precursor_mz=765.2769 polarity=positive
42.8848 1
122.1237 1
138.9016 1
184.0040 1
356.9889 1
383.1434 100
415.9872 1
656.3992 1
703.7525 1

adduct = [2M+H]+
formula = C21H22N2O3S
precursor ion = C42H45N4O6S2+
smiles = O=c1ccc2cc(S(=O)(=O)N3CCCCC3Cc3ccccc3)ccc2[nH]1
instrument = Bruker timsTOF Pro 2
collision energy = 20 eV
ccs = 272.6
